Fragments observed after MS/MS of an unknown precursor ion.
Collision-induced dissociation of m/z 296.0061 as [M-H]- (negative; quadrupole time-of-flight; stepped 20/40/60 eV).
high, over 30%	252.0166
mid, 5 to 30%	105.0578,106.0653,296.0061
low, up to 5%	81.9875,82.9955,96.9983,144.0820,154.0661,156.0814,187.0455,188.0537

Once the [M-H]- adduct is accounted for, M = 296.0061 + 1.0073 = 297.0134 Da.
Candidates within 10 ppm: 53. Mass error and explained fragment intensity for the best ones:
C10H11ClF2NO3P +0.2 ppm, 98%
C12H11NO4S2 +1.4 ppm, 100%
C9H12FNO5S2 -2.4 ppm, 100%
C8H10F2N3O3PS -5.0 ppm, 98%
C10H14ClFNO2PS -7.3 ppm, 100%
Tied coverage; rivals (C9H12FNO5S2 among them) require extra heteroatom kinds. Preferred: C12H11NO4S2, +1.4 ppm, RDBE 8.
Major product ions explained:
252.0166 C11H10NO2S2-, loss of carbon dioxide (CO2)
106.0653 C7H8N-, loss of C5H2O4S2
Each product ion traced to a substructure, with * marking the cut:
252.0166 *c1c(C)cccc1NS(=O)(=O)c1ccsc1
106.0653 *Nc1cccc(C)c1*
The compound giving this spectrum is 2-methyl-6-(thiophene-3-sulfonamido)benzoic acid, C12H11NO4S2, SMILES Cc1cccc(NS(=O)(=O)c2ccsc2)c1C(=O)O.
